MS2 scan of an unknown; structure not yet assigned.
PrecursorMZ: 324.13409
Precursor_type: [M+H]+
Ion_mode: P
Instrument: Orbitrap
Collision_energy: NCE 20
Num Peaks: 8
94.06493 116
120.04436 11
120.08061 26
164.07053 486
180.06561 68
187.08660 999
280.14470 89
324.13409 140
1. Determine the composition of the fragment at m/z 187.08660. C11H11N2O+
2. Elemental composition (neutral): C18H17N3O3
3. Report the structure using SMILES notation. c1(=O)c2ccccc2nc(C)n1CCOC(=O)c1ccc(C)nc1
